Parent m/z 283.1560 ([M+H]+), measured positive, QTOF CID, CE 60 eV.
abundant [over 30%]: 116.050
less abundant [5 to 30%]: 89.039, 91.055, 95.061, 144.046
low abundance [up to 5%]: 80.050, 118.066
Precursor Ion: C16H19N4O+
Formula: C16H18N4O
Rdbe: 10
Groups: amide, benzene ring, indole, pyrazole
Smiles: Cn1cc(CCCNC(=O)c2ccc3cc[nH]c3c2)cn1
